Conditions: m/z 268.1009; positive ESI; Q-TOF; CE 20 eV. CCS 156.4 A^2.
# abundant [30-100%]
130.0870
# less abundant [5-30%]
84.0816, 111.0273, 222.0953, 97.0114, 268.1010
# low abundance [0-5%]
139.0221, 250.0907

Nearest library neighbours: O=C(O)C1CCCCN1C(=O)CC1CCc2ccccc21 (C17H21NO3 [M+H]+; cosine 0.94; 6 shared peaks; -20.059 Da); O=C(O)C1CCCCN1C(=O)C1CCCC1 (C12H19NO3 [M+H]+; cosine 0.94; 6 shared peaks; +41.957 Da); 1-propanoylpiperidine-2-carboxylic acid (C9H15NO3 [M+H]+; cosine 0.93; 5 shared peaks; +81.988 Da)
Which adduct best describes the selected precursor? [M+H]+
Neutral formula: C13H17NO3S
Annotate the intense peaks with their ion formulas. 130.0870 C6H12NO2+; 111.0273 C6H7S+; 84.0816 C5H10N+
From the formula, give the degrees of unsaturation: 6
Compound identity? (2R)-1-[3-(thiophen-3-yl)propanoyl]piperidine-2-carboxylic acid
Elucidated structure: O=C(O)C1CCCCN1C(=O)CCc1ccsc1
